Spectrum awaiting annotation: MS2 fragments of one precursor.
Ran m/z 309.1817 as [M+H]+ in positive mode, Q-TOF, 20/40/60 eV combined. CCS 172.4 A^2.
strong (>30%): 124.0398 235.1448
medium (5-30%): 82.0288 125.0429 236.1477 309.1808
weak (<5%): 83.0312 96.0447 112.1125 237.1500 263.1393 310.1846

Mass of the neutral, [M+H]+ basis: 309.1817 - 1.0073 = 308.1744 Da
The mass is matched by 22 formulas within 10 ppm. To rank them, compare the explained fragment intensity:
C16H24N2O4 +2.6 ppm, 91%
C9H21FN8O3 +7.7 ppm, 55%
C9H24N8O2S +0.4 ppm, 53%
C10H25N6O3P +6.0 ppm, 50%
Going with C16H24N2O4 here - most fragments fit it, +2.6 ppm off, RDBE 6.
Major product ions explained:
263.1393 C14H19N2O3+, loss of ethanol (C2H6O)
235.1448 C13H19N2O2+, loss of C3H6O2
124.0398 C6H6NO2+, loss of C10H19NO2
112.1125 C7H14N+, loss of C9H11NO4
96.0447 C5H6NO+, loss of C11H19NO3
82.0288 C4H4NO+, loss of C12H21NO3
Observed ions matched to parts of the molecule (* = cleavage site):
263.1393 *C(=O)C1(CCC)CCCN1C(=O)c1nc(C)oc1C
235.1448 *C1(CCC)CCCN1C(=O)c1nc(C)oc1C
124.0398 *C(=O)c1nc(C)oc1C
112.1125 *N1CCCC1(*)CCC
Top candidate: ethyl 1-(2,5-dimethyl-1,3-oxazole-4-carbonyl)-2-propylpyrrolidine-2-carboxylate, C16H24N2O4, SMILES CCCC1(C(=O)OCC)CCCN1C(=O)c1nc(C)oc1C
